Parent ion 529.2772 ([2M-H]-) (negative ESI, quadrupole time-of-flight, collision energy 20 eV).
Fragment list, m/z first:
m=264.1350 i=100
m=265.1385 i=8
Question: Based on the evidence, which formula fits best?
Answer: C13H19N3O3
Question: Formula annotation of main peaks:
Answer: 264.1350 C13H18N3O3-
